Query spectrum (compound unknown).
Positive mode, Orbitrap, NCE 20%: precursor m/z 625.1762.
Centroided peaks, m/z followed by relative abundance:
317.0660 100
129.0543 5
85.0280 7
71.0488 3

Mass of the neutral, [M+H]+ basis: 625.1762 - 1.0073 = 624.1689 Da
How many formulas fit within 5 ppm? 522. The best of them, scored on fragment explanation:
C22H25FN10O11 +0.2 ppm, 100%
C26H34F2O13S +0.2 ppm, 100%
C28H32O16 -0.2 ppm, 100%
Equal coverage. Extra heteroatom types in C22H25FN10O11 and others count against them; C28H32O16 stands (-0.2 ppm, RDBE 13).
Fragments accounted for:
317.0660 C16H13O7+, loss of C12H20O9
129.0543 C6H9O3+, loss of C22H24O13
85.0280 C4H5O2+, loss of C24H28O14
Bond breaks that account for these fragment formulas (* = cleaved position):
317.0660 *Oc1c(-c2ccc(O)c(OC)c2)oc2cc(O)cc(O)c2c1=O
85.0280 *C(C)C(O)C(*)O
Note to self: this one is COc1cc(-c2oc3cc(O)cc(O)c3c(=O)c2OC2OC(COC3OC(C)C(O)C(O)C3O)C(O)C(O)C2O)ccc1O, C28H32O16.
Spatial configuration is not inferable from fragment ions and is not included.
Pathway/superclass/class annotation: Shikimates and Phenylpropanoids > Flavonoids > Flavonols
Detected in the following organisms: Calendula officinalis, Ginkgo biloba, Artemisia capillaris, among others
